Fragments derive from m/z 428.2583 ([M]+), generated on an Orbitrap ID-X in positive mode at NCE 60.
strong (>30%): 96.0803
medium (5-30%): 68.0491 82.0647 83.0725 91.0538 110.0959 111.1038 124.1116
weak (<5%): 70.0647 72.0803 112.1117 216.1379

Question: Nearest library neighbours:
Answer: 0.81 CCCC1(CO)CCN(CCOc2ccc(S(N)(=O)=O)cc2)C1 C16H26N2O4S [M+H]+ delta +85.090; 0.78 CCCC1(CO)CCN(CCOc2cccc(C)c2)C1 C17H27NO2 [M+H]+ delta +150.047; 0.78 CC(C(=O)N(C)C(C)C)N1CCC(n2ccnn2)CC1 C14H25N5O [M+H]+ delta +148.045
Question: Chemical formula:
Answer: C29H34NO2+
Question: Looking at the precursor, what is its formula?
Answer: C29H34NO2+
Question: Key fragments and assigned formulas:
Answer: 124.1116 C8H14N+; 110.0959 C7H12N+; 91.0538 C7H7+
Question: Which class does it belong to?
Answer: Benzene and substituted derivatives / Diphenylmethanes
Question: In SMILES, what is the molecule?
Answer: OC(c1ccccc1)(c1ccccc1)C12CC[N+](CCOCc3ccccc3)(CC1)CC2
Question: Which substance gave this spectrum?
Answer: Umeclidinium
